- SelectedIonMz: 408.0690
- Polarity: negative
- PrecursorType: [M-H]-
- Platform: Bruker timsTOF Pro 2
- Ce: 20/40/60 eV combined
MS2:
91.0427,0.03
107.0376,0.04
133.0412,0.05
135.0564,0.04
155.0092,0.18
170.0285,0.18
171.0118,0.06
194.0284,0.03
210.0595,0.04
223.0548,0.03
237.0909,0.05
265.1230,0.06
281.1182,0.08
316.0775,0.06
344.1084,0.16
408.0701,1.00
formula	C17H19N3O5S2
name	4-methanesulfonyl-N-[1-(pyridine-2-carbonyl)pyrrolidin-3-yl]benzene-1-sulfonamide
smiles	CS(=O)(=O)c1ccc(S(=O)(=O)NC2CCN(C(=O)c3ccccn3)C2)cc1
